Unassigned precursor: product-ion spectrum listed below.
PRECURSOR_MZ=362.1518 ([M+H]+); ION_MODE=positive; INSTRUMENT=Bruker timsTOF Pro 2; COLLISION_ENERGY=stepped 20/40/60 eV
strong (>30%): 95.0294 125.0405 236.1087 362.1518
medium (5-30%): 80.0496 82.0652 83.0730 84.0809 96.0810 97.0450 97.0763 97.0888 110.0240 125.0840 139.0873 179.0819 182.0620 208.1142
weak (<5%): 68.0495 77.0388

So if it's [M+H]+, the molecule itself is 362.1518 - 1.0073 = 361.1445 Da.
Formula: C18H20FN3O4, +2.0 ppm, RDBE 10 (one of 78 candidates at 10 ppm).
Product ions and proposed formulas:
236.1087 C13H15FNO2+, loss of C5H6N2O2
208.1142 C12H15FNO+, loss of C6H6N2O3
125.0405 C7H6FO+, loss of C11H15N3O3
97.0763 C5H9N2+, loss of C13H12FNO4
97.0450 C6H6F+, loss of C12H15N3O4
95.0294 C6H4F+, loss of C12H17N3O4
84.0809 C5H10N+, loss of C13H11FN2O4; tetrahydropyridinium (piperidine type)
82.0652 C5H8N+, loss of C13H13FN2O4
80.0496 C5H6N+, loss of C13H15FN2O4
Fragment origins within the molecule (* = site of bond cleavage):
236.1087 *C1CCN(C(=O)COc2ccc(F)cc2)CC1
125.0405 *COc1ccc(F)cc1
97.0763 *NC1CCN(*)CC1
97.0450 *c1ccc(F)cc1
What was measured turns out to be Cc1cc(C(=O)NC2CCN(C(=O)COc3ccc(F)cc3)CC2)no1, i.e. C18H20FN3O4.
